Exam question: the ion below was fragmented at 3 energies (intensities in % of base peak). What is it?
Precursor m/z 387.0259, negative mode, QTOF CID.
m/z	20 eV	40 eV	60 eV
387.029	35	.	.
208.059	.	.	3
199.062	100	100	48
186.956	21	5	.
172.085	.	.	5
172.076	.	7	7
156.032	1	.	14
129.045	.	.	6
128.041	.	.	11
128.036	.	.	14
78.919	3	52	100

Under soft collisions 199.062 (C10H7N4O-) leads; under hard collisions 78.919 (Br-) leads.
Q: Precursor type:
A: [M-H]-
Q: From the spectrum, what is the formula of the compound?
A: C17H14BrFN4O
Q: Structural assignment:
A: Cc1n[nH]c(-c2ccc(NC(=O)Cc3cc(F)ccc3Br)cc2)n1
